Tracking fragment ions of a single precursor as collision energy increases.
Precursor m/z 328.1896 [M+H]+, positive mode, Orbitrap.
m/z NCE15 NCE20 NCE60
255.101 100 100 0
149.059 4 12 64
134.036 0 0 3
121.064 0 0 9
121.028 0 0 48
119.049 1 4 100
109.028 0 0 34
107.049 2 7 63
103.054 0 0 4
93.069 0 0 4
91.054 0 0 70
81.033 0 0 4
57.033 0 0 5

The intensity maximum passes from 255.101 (C16H15O3+) at low energy to 119.049 (C8H7O+) at high energy.
Fragments	255.101 C16H15O3+; 149.059 C9H9O2+; 121.028 C7H5O2+; 119.049 C8H7O+; 109.028 C6H5O2+; 107.049 C7H7O+; 91.054 C7H7+
Formula	C20H25NO3
Smiles	CC(C)(C)NCc1ccc(OCC2COc3ccccc3O2)cc1
